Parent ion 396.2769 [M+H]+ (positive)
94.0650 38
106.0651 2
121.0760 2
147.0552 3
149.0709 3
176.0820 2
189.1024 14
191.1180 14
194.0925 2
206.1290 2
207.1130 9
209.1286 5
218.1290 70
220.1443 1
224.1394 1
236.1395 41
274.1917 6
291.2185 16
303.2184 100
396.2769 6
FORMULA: C23H33N5O
FRAGMENTS: 303.2184 C17H27N4O+, 291.2185 C16H27N4O+, 218.1290 C12H16N3O+, 189.1024 C11H13N2O+, 94.0650 C6H8N+
SMILES: CCCn1nc(C(=O)N2CCCCC2)c2c1CCC(NCCc1ccncc1)C2
INSTRUMENT: Orbitrap ID-X
COLLISION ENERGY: NCE 20/30/60 merged
